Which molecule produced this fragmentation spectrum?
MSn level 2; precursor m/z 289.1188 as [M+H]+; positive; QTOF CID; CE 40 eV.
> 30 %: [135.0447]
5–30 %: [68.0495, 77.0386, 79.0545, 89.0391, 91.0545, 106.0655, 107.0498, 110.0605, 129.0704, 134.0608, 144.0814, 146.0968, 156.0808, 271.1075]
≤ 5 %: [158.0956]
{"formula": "C15H16N2O4", "smiles": "Cc1noc(C)c1CC(=O)NCc1cccc(C(=O)O)c1"}
